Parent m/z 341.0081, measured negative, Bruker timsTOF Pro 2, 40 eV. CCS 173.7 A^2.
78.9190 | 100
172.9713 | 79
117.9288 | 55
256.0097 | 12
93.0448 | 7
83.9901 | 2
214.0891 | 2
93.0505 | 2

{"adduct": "[M-H]-", "formula": "C12H15BrN4OS", "precursor_ion": "C12H14BrN4OS-", "fragments": "256.0097 C9H11BrN3O-; 172.9713 C5H6BrN2-; 93.0448 C5H5N2-; 78.9190 Br-", "smiles": "CCc1n[nH]c(C(=O)NC(C)(C)c2nccs2)c1Br"}
